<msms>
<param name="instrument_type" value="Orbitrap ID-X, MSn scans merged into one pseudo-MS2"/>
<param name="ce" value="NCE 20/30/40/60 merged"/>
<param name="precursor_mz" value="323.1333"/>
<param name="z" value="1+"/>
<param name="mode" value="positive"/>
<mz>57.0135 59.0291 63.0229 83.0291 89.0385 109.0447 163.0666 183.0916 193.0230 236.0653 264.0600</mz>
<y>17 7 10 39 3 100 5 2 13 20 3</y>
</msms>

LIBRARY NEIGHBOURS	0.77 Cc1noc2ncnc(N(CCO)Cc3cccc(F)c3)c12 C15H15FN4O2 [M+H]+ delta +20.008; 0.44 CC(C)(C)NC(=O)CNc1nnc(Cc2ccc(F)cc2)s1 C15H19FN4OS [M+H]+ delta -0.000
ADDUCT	[M+H]+
CANDIDATE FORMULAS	C15H19FN4OS (-1.0 ppm), C15H25ClFO2P (-1.4 ppm), C11H22ClF3N2O3 (-3.4 ppm); 26 CHNOPSFCl formulas within 5 ppm
FORMULA	C15H19FN4OS
FRAGMENTS	264.0600 C12H11FN3OS+, 236.0653 C11H11FN3S+, 193.0230 C9H6FN2S+, 109.0447 C7H6F+, 89.0385 C7H5+
DIAGNOSTIC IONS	109.0447 = fluorobenzyl
SMILES	CC(C)NC(=O)CN(C)c1nnc(Cc2ccc(F)cc2)s1
